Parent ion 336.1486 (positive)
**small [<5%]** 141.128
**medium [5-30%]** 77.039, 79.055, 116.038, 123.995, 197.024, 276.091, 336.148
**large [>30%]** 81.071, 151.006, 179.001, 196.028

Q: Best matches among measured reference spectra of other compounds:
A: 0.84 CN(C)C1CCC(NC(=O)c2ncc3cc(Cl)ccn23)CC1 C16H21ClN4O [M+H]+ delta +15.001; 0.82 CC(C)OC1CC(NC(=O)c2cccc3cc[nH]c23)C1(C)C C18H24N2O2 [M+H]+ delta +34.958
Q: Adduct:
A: [M+H]+
Q: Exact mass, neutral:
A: 335.1401
Q: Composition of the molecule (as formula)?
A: C17H22ClN3O2
Q: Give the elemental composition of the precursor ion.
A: C17H23ClN3O2+
Q: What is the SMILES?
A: CC(C)OC1CCC(NC(=O)c2ncc3cc(Cl)ccn23)CC1
Q: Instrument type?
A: Bruker timsTOF Pro 2
Q: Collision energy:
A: stepped 20/40/60 eV
Q: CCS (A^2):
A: 189.6
